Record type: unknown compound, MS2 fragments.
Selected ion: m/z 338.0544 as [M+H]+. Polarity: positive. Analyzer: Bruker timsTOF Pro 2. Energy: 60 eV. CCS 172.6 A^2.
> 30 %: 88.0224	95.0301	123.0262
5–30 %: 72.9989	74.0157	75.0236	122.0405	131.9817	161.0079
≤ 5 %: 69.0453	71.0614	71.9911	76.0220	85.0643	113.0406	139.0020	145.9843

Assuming [M+H]+, subtracting the adduct gives 338.0544 - 1.0073 = 337.0471 Da for the neutral.
102 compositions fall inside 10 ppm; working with C13H12FN5OS2 (+1.2 ppm; RDBE 10).
Interpretation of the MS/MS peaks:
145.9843 C3H4N3S2+, loss of C10H9FN2O
95.0301 C6H4F+, loss of C7H9N5OS2
Bond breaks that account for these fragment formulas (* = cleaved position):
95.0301 *c1ccc(F)cc1
Correct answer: CN(C)c1nnc(SCc2noc(-c3ccc(F)cc3)n2)s1 with formula C13H12FN5OS2
Heads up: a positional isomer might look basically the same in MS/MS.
